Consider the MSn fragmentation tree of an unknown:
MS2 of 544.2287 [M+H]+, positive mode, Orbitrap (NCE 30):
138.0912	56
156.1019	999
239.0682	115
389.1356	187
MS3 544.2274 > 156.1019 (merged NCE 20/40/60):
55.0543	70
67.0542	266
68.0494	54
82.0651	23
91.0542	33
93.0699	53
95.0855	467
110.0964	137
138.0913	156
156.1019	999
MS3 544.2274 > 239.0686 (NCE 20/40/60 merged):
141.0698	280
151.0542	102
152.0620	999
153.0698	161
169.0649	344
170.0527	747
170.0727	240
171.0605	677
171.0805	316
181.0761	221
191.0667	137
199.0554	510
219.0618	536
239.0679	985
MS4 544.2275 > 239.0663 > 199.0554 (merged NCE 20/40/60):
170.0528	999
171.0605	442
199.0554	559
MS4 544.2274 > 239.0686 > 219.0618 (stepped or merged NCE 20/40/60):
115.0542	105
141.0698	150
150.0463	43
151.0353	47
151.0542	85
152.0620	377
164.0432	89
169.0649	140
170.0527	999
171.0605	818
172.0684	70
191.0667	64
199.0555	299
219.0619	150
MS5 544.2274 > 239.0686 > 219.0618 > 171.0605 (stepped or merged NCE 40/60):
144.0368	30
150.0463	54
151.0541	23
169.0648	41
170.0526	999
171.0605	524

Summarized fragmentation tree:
C28H32F6NO3+ -(C20H18F6O)-> C8H14NO2+
1. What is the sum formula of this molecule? C28H31F6NO3
2. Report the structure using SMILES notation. CC(c1ccc2ccc(OC3CCC(C(F)(F)F)CC3)c(C(F)(F)F)c2c1)N1C2CCC1CC(C(=O)O)C2
3. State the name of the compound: Autotaxin modulator 1
